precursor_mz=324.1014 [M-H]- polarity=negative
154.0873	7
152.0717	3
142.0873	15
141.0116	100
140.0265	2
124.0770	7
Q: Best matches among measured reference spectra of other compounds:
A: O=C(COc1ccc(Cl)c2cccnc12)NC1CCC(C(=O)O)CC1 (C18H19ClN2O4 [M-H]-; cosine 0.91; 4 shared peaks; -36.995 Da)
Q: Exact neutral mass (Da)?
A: 325.1081
Q: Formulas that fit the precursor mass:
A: C17H15F4NO (-0.9 ppm), C16H20ClNO4 (+1.8 ppm), C20H14F3N (+2.6 ppm), C12H18F3N3O2S (+4.6 ppm); 55 CHNOPSFCl formulas within 10 ppm
Q: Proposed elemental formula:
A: C16H20ClNO4
Q: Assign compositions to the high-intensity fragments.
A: 154.0873 C8H12NO2-; 142.0873 C7H12NO2-; 141.0116 C7H6ClO-; 124.0770 C7H10NO-
Q: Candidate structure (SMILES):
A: Cc1cc(Cl)ccc1OCC(=O)NC1CCC(C(=O)O)CC1
Q: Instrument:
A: Bruker timsTOF Pro 2
Q: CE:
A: 40 eV
Q: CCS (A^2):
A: 175.9
